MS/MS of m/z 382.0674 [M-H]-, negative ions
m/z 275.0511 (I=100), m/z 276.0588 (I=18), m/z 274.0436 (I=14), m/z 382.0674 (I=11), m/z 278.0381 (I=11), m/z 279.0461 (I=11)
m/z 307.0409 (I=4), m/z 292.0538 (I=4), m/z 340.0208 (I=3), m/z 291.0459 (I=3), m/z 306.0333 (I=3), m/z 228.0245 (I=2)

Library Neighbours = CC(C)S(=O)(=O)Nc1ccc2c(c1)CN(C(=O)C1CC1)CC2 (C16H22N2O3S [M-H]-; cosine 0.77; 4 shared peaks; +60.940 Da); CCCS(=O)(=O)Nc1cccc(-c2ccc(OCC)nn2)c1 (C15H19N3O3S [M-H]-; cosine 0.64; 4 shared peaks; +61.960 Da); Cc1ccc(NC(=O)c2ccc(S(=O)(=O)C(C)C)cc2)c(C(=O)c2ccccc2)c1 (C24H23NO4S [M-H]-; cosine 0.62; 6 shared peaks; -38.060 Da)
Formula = C19H17N3O2S2
Smiles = CC(C)S(=O)(=O)c1ccc2nccc(Nc3ccc4scnc4c3)c2c1
Instrument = Orbitrap ID-X
Collision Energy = NCE 45%
